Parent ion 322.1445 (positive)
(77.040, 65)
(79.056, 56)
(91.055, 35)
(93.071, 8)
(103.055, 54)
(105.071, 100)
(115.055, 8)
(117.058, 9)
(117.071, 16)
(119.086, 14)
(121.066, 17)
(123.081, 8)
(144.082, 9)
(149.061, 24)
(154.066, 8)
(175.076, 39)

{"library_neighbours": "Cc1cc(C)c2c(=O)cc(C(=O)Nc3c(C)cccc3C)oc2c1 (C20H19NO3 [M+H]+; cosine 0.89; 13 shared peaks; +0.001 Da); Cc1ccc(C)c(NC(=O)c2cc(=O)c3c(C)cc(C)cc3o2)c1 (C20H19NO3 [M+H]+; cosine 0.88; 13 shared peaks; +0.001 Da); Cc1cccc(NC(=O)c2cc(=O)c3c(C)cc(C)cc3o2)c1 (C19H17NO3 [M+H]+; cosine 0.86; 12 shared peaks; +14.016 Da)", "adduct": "[M+H]+", "candidate_formulas": "C8H22F2N5O4P (-1.6 ppm), C20H19NO3 (+2.3 ppm), C10H17F2N7O3 (+3.5 ppm), C15H17F2N5O (-9.0 ppm), C7H19ClF3N9 (-9.9 ppm); 39 CHNOPSFCl formulas within 10 ppm", "formula": "C20H19NO3", "diagnostic_ions": "77.040 = phenyl", "smiles": "Cc1cccc(C)c1NC(=O)c1cc(=O)c2ccc(C)c(C)c2o1", "instrument": "Bruker timsTOF Pro 2", "collision_energy": "60 eV", "ccs": "268.1"}
